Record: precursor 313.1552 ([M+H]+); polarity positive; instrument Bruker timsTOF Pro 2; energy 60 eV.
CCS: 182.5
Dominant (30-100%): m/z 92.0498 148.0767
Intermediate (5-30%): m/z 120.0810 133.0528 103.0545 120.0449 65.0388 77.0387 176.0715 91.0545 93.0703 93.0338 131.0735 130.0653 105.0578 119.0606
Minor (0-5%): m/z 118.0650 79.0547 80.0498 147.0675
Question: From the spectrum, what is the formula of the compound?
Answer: C18H20N2O3
Question: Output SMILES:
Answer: CCC(=O)Nc1cccc(C(=O)NCCOc2ccccc2)c1
